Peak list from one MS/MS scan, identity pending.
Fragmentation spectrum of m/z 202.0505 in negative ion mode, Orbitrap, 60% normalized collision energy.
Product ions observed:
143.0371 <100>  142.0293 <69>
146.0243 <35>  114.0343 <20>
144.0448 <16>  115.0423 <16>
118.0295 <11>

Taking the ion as [M-H]-, the neutral mass is 202.0505 + 1.0073 = 203.0578 Da.
5 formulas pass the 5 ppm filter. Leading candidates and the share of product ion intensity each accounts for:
C9H11F2NS -1.2 ppm, 6%
C11H9NO3 -2.3 ppm, 100%
C5H10N5O2P +2.8 ppm, 87%
C11H9NO3 explains m/z 114.0343 as C8H4N-, a fragment for which C5H10N5O2P has no subformula.
Most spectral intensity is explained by C11H9NO3; it sits at -2.3 ppm with RDBE 8.
Observed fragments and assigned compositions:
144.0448 C9H6NO-, loss of C2H2O2
143.0371 C9H5NO-, loss of C2H3O2
142.0293 C9H4NO-, loss of C2H4O2
115.0423 C8H5N-, loss of C3H3O3
114.0343 C8H4N-, loss of C3H4O3
Annotation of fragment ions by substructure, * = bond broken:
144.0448 *Oc1ccc2nccc(*)c2c1
143.0371 *Oc1ccc2nccc(*)c2c1
142.0293 *Oc1ccc2nccc(*)c2c1
Chemical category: Quinolines and derivatives / Quinoline carboxylic acids
The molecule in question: Quininic acid (C11H9NO3), SMILES COc1ccc2nccc(C(=O)O)c2c1.
